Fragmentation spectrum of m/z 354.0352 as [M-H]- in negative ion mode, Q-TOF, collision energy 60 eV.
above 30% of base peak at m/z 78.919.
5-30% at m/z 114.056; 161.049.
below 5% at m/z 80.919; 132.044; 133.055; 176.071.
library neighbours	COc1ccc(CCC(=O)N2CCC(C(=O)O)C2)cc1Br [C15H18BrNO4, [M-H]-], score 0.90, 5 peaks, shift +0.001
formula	C15H18BrNO4
smiles	COc1ccc(CCC(=O)NCC2(C(=O)O)CC2)cc1Br
